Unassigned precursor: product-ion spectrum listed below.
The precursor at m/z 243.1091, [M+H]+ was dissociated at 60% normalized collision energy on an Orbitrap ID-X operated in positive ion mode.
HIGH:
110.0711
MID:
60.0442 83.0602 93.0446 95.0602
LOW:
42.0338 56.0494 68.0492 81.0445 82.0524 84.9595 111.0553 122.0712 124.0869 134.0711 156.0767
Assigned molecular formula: C9H14N4O4
SMILES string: NC(CO)C(=O)NC(Cc1cnc[nH]1)C(=O)O
What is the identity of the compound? Ser-His
